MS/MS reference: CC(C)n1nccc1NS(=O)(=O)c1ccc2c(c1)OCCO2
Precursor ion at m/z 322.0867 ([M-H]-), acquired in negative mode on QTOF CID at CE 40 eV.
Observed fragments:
322.0882 [41] 230.0941 [100] 202.0991 [49] 199.0069 [81] 188.0469 [55] 160.0515 [27] 159.0341 [53] 95.0148 [68]
Collision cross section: 175.0
